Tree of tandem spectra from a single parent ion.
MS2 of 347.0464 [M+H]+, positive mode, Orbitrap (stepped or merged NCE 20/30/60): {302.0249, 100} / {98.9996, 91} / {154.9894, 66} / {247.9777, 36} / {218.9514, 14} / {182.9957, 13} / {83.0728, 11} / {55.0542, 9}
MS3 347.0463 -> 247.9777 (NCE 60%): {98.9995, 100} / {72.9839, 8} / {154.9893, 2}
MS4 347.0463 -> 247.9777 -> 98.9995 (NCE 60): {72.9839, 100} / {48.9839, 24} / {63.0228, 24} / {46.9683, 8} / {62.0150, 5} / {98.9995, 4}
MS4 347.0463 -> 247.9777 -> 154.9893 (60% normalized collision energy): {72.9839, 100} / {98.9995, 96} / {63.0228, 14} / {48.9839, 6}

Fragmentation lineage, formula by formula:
C13H16ClN2O5S+ -(C5H9NO)-> C8H7ClNO4S+ -(CH3NO2S)-> C7H4ClO2+
1. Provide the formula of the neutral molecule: C13H15ClN2O5S
2. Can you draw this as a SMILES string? OC(=O)c1ccc(S(=O)(=O)N2CCCC(C(N)=O)C2)c(Cl)c1
